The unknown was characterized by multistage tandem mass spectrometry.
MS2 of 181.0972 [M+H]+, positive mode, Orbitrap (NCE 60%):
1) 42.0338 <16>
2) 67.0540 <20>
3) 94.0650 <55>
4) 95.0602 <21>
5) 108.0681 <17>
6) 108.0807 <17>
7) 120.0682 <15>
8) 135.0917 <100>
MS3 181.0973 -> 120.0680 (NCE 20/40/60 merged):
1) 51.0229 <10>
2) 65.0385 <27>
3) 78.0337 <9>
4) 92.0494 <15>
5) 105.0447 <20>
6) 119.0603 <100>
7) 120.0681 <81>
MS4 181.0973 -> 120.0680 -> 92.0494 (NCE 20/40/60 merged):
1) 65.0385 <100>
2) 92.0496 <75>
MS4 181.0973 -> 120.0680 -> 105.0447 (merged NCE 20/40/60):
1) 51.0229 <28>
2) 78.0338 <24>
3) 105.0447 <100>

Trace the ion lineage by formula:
C9H13N2O2+ -(C2H5O2)-> C7H8N2+ -(CH2N)-> C6H6N+
C9H13N2O2+ -(C2H5O2)-> C7H8N2+ -(CH3)-> C6H5N2+
{"formula": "C9H12N2O2", "smiles": "Cn1cc2c(n1)CCCC2C(=O)O"}
